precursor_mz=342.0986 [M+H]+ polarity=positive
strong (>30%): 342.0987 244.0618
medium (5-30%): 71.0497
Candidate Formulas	C13H18F3NO4S (+1.3 ppm), C19H19NOS2 (+1.5 ppm), C10H17ClF5N3O2 (-4.8 ppm), C12H20FNO7S (-9.2 ppm); 77 CHNOPSFCl formulas within 10 ppm
Formula	C13H18F3NO4S
Fragments	244.0618 C8H13F3NO2S+; 71.0497 C4H7O+
Smiles	O=C(C1CCCO1)N1CC2C(C(F)(F)F)(CCCS2(=O)=O)C1
Instrument	Bruker timsTOF Pro 2
Collision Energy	stepped 20/40/60 eV
Ccs	165.2
